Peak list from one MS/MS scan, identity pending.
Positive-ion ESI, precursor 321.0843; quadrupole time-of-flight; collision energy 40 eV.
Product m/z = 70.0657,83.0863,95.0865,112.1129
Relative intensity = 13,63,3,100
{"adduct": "[M+H]+", "formula": "C13H18ClFN2O2S", "smiles": "CC1(C)CNCCC1NS(=O)(=O)c1cc(F)cc(Cl)c1"}
